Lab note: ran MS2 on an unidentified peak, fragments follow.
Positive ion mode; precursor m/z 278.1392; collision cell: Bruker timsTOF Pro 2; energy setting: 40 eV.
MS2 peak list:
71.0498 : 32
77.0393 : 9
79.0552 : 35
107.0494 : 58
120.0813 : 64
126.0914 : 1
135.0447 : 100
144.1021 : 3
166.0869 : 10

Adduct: [M+H]+
Formula: C15H19NO4
Smiles: CN(C(=O)CC1CCCO1)C(C(=O)O)c1ccccc1
